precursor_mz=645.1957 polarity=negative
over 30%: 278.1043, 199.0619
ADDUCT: [2M-H]-
NEUTRAL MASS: 323.1018
FORMULA: C16H13N5O3
SMILES: Cc1nc(-c2cccc(NC(=O)c3ccc(C(=O)O)nc3)c2)n[nH]1
NAME: 5-{[3-(5-methyl-1H-1,2,4-triazol-3-yl)phenyl]carbamoyl}pyridine-2-carboxylic acid
INSTRUMENT: Bruker timsTOF Pro 2
COLLISION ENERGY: 60 eV
CCS: 254.7
